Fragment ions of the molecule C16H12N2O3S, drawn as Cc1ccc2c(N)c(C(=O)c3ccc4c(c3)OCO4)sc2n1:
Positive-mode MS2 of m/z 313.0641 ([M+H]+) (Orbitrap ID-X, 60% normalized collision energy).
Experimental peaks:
{65.0385 = 5 "C5H5+", 119.0602 = 14, 121.0283 = 12 "C7H5O2+", 136.0215 = 5, 138.0371 = 10, 149.0232 = 49 "C8H5O3+", 163.0323 = 100 "C8H7N2S+", 164.0402 = 10 "C8H8N2S+", 165.0480 = 14 "C8H9N2S+", 191.0272 = 46 "C9H7N2OS+", 255.0585 = 6 "C14H11N2OS+", 313.0641 = 23 "C16H13N2O3S+"}
